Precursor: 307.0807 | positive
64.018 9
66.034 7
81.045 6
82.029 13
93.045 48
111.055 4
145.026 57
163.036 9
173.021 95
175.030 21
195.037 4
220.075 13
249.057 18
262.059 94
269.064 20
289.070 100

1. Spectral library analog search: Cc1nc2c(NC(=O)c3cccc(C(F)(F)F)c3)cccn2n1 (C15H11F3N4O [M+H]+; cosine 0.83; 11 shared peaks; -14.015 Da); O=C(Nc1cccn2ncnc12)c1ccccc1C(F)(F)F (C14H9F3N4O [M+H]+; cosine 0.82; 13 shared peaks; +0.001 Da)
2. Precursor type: [M+H]+
3. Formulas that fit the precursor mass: C11H10F4N4O2 (-1.8 ppm), C14H9F3N4O (+1.9 ppm), C11H11ClN8O (-3.3 ppm), C13H14ClF3N2O (-4.1 ppm), C8H20ClN2O6P (-4.3 ppm); 32 CHNOPSFCl formulas within 5 ppm
4. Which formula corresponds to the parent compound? C14H9F3N4O
5. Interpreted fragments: 289.070 C14H8F3N4+, 173.021 C8H4F3O+, 145.026 C7H4F3+
6. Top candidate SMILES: FC(F)(F)c1cccc(C(=O)Nc2cccn3cnnc23)c1
7. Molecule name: N-{[1,2,4]TRIAZOLO[4,3-A]PYRIDIN-8-YL}-3-(TRIFLUOROMETHYL)BENZAMIDE
8. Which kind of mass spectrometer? Orbitrap ID-X
9. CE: NCE 60
